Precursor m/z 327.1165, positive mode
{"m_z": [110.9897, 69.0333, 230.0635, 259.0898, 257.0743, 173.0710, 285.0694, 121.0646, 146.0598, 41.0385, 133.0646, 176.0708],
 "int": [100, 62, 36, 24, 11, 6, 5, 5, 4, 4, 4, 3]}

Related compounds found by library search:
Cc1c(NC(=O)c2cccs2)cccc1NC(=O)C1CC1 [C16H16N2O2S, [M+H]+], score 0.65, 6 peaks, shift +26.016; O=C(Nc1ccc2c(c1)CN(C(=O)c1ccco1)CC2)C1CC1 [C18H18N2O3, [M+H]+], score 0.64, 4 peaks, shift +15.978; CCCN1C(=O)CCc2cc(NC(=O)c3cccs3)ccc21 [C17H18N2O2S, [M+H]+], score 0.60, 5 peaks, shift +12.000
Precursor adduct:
[M+H]+
Which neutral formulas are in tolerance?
C18H18N2O2S (+1.0 ppm), C15H16F6O (-4.0 ppm), C9H19ClN6O5 (-4.1 ppm), C23H15FO (-4.5 ppm); 33 CHNOPSFCl formulas within 5 ppm
Deduce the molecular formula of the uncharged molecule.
C18H18N2O2S
Any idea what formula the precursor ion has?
C18H19N2O2S+
Major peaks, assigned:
259.0898 C14H15N2OS+; 257.0743 C14H13N2OS+; 230.0635 C13H12NOS+; 110.9897 C5H3OS+; 69.0333 C4H5O+
Structural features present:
amide, benzene ring, thiophene
Give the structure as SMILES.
O=C(Nc1ccc2c(c1)CN(C(=O)C1CC1)CC2)c1cccs1
Instrument:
Orbitrap ID-X
Energy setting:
NCE 45
